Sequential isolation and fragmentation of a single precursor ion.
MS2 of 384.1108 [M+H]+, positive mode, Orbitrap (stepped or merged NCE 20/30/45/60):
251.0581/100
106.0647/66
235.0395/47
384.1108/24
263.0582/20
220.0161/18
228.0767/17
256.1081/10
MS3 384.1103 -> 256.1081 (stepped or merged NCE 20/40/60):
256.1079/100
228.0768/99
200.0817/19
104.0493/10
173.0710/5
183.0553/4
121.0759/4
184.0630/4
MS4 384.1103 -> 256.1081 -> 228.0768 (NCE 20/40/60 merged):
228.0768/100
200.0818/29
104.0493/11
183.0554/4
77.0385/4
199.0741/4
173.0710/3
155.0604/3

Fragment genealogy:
C20H19ClN3O3+ -(C6H5ClO)-> C14H14N3O2+ -(C2H4)-> C12H10N3O2+
Elemental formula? C20H18ClN3O3. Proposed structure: COc1ccc(-c2ccc(C=NNC(=O)CNc3ccccc3)o2)cc1Cl.
